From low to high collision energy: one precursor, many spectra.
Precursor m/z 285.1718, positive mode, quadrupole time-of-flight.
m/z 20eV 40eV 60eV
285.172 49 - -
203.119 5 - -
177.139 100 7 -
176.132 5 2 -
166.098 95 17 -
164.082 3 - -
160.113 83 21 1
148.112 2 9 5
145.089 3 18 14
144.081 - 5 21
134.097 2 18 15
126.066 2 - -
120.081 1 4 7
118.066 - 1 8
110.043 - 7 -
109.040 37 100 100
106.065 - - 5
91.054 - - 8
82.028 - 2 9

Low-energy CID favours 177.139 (C11H17N2+), whereas high-energy CID favours 109.040 (C5H5N2O+).
How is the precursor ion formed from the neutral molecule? [M+H]+. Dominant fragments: 177.139 C11H17N2+; 166.098 C8H12N3O+; 160.113 C11H14N+; 145.089 C10H11N+; 144.081 C10H10N+; 134.097 C9H12N+; 109.040 C5H5N2O+. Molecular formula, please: C16H20N4O. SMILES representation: Cc1[nH]ncc1C(=O)N1Cc2ccccc2N(C)CC1C.
